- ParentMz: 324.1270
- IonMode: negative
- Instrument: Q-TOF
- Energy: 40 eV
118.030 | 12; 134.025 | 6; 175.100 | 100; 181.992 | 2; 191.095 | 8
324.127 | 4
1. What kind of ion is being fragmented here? [M-H]-
2. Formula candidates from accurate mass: C9H18ClF2N9 (+0.3 ppm), C17H16FN5O (+1.2 ppm), C16H23NO4S (-1.5 ppm), C8H19F4N5O4 (-9.4 ppm); 39 CHNOPSFCl formulas within 10 ppm
3. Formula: C16H23NO4S
4. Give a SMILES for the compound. CCC(C)C(=O)Nc1ccc(S(=O)(=O)CC2CCCO2)cc1
